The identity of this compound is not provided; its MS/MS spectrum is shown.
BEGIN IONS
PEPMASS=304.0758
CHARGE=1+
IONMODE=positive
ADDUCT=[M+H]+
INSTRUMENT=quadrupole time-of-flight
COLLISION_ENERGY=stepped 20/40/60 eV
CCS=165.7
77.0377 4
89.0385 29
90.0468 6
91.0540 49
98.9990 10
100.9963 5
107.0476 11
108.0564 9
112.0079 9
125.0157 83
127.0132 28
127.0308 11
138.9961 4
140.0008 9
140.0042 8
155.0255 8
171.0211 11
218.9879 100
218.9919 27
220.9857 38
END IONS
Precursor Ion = C13H19ClNO3S+
Diagnostic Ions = 125.0157 = chlorobenzyl; 77.0377 = phenyl
Formula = C13H18ClNO3S
Rdbe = 5
Groups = methoxy; sulfonamide; benzene ring; aryl chloride
Smiles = COc1cc(C)c(Cl)cc1S(=O)(=O)NC1CCCC1
